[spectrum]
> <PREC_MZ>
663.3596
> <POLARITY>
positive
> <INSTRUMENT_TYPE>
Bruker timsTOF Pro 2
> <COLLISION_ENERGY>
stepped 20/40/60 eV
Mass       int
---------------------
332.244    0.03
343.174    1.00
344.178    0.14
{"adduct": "[2M+Na]+", "neutral_mass": "320.1848", "formula": "C16H24N4O3"}
